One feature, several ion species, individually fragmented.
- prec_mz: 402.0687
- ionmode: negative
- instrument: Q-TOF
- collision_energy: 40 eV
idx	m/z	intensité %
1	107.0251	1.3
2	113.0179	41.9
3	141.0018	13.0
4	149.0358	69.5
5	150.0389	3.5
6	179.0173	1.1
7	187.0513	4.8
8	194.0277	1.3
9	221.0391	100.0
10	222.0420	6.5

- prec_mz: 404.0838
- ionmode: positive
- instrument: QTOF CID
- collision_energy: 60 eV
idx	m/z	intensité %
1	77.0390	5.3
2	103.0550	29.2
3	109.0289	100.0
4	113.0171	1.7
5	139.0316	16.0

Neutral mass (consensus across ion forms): 403.0760 from 402.0687 as [M-H]-; 403.0765 from 404.0838 as [M+H]+
{"formula": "C19H18ClN3O3S", "fragments": "from the [M-H]- precursor, 221.0391 C10H9N2O2S-, 113.0179 C4H5N2S-", "smiles": "Cc1occc1C(=O)Nc1nc(CC(=O)NC(C)c2cccc(Cl)c2)cs1", "name": "N-[4-({[1-(3-chlorophenyl)ethyl]carbamoyl}methyl)-1,3-thiazol-2-yl]-2-methylfuran-3-carboxamide"}
